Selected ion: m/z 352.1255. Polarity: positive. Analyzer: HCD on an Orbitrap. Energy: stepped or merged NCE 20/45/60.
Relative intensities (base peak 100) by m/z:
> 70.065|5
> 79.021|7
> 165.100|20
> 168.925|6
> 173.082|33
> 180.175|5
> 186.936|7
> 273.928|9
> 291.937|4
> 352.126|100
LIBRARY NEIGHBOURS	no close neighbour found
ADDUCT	[M+Na]+
CANDIDATE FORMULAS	C11H20N7O3P (-0.7 ppm), C12H20ClN7O2 (-1.3 ppm), C13H23F3NO3P (-1.5 ppm), C10H24FN5O2S2 (+2.2 ppm), C15H18F3N3O2 (+3.5 ppm); 24 CHNOPSFCl formulas within 5 ppm
FORMULA	C15H18F3N3O2
FRAGMENTS	165.100 C7H14N2NaO+; 70.065 C4H8N+
RDBE	7
GROUPS	amide; pyridine; pyrrolidine; trifluoromethyl
SMILES	CN(C)C(=O)C1CCCN1C(=O)Cc1cccc(C(F)(F)F)n1
